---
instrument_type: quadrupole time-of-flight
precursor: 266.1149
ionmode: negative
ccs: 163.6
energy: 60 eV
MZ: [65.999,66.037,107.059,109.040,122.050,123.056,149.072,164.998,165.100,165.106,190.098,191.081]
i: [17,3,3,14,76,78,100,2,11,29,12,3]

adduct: [M-H]-
formula: C12H17N3O4
groups: carboxylic acid; amide; pyrimidine
smiles: Cc1nc(C(C)(C)C)[nH]c(=O)c1C(=O)NCC(=O)O
name: 2-[(2-tert-butyl-4-methyl-6-oxo-1,6-dihydropyrimidin-5-yl)formamido]acetic acid
